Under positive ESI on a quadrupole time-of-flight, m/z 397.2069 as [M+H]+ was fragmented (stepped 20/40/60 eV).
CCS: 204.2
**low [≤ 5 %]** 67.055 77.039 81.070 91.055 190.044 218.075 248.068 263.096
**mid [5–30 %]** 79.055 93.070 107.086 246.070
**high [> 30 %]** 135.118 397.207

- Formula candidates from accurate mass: C22H28N4OS (+3.1 ppm), C17H34FN2O3PS (-3.9 ppm), C20H30FN2O3P (+4.6 ppm), C17H28F4N4S (+6.4 ppm), C22H25FN4O2 (+8.8 ppm); 82 CHNOPSFCl formulas within 10 ppm
- What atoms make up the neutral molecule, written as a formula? C22H28N4OS
- Unsaturation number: 11
- Predicted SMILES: C(=O)(CSc1nncn1-c1ccccc1CC)NC12CC3CC(CC(C3)C1)C2
